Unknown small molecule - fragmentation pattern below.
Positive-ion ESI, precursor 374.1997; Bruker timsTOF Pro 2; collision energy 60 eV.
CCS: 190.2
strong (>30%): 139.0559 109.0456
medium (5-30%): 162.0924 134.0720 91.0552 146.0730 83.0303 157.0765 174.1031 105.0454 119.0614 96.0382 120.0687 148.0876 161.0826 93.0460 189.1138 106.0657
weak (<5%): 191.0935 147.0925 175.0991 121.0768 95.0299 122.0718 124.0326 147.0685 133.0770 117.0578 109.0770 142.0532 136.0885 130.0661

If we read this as [M+H]+, the neutral should be 374.1997 - 1.0073 = 373.1924 Da.
The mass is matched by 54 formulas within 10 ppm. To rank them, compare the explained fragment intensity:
C19H24FN5O2 +2.7 ppm, 100%
C16H25F2N5O3 -0.3 ppm, 97%
C17H29FN3O3P -1.7 ppm, 97%
C14H25ClFN9 +5.0 ppm, 97%
C16H28FN5O2S -6.3 ppm, 97%
Fragment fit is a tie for C19H24FN5O2 and C16H25F2N5O3. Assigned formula C19H24FN5O2 (+2.7 ppm, RDBE 10).
Fragments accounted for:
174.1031 C10H12N3+, loss of C9H13FN2O2
157.0765 C10H9N2+, loss of C9H16FN3O2
139.0559 C8H8FO+, loss of C11H17N5O
109.0456 C7H6F+, loss of C12H19N5O2; fluorobenzyl
83.0303 C5H4F+, loss of C14H21N5O2
Q: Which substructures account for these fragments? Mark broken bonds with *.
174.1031 *c1nc(C)c(C)c(N2CCC(*)C2)n1
139.0559 *Cc1cc(F)cc(OC)c1
109.0456 *Cc1cc(*)cc(F)c1
Answer: 4-[(3R)-3-{[(3-fluoro-5-methoxyphenyl)methyl]amino}pyrrolidin-1-yl]-5,6-dimethylpyrimidine-2-carboxamide; C19H24FN5O2; COc1cc(F)cc(CNC2CCN(c3nc(C(N)=O)nc(C)c3C)C2)c1
